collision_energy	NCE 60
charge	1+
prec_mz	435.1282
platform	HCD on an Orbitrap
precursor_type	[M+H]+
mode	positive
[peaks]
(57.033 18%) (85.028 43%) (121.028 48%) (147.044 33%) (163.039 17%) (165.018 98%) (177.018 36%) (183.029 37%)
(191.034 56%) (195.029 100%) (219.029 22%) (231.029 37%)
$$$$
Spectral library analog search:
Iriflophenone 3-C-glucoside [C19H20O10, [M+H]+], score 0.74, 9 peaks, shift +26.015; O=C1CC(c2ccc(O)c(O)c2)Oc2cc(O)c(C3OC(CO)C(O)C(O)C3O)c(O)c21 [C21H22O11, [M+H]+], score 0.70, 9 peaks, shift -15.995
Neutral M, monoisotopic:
434.1213
Which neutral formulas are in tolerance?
C21H22O10 (-0.9 ppm), C16H19N8O5P (-1.6 ppm), C9H20ClF5N8O4 (-1.6 ppm), C14H25ClF6N2O2S (-4.7 ppm); 134 CHNOPSFCl formulas within 5 ppm
Formula:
C21H22O10
Predicted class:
Phenylpropanoids and polyketides > Flavonoids > Flavonoid glycosides
Compound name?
Naringenin-6-C-glucoside
Deduced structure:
C1C(=O)c2c(cc(O)c(C3OC(CO)C(O)C(O)C3O)c2O)OC1c1ccc(O)cc1
